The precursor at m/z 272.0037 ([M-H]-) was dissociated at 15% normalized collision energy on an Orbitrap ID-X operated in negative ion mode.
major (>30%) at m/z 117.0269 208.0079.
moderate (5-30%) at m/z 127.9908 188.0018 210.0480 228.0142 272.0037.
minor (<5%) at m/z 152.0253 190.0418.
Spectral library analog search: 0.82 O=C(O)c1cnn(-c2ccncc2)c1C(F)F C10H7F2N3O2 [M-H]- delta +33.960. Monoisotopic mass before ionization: 273.0117. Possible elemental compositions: C8H2F3N5O3 (0.0 ppm), C5H7Cl2F2N7 (+0.6 ppm), C7H13Cl2N3O2S (+1.6 ppm), C10H6ClF2N3O2 (-2.5 ppm); 16 CHNOPSFCl formulas within 5 ppm. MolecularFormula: C10H6ClF2N3O2. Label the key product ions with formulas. 228.0142 C9H5ClF2N3-, 208.0079 C9H4ClFN3-, 188.0018 C9H3ClN3-, 117.0269 C4H3F2N2-. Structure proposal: O=C(O)c1cnn(-c2ncccc2Cl)c1C(F)F.
